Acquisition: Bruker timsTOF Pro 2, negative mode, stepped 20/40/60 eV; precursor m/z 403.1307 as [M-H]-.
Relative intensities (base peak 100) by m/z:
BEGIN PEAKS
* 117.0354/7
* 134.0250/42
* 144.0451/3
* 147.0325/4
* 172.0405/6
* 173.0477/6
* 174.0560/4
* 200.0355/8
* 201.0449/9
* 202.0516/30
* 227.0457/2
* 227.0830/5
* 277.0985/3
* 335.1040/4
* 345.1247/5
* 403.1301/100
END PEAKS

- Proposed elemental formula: C23H20N2O5
- Annotation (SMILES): CC(NC(=O)COc1cccc(NC(=O)c2ccco2)c1)c1cc2ccccc2o1
- Proposed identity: N-[3-({[1-(1-benzofuran-2-yl)ethyl]carbamoyl}methoxy)phenyl]furan-2-carboxamide
